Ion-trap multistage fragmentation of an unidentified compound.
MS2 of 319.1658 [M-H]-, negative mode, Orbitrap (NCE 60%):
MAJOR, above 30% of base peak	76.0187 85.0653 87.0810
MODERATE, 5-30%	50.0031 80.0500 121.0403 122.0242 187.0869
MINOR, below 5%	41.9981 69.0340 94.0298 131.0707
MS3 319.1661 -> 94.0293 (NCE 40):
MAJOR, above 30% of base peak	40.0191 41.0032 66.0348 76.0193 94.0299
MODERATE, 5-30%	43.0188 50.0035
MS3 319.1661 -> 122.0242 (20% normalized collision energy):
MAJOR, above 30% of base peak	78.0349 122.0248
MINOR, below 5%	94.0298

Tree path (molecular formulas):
C17H23N2O4- -(C12H19NO3)-> C5H4NO-
C17H23N2O4- -(C11H19NO2)-> C6H4NO2-
FORMULA: C17H24N2O4
SMILES: CC(C)CCOC1CCN(C(=O)c2ccc(C(=O)O)cn2)CC1
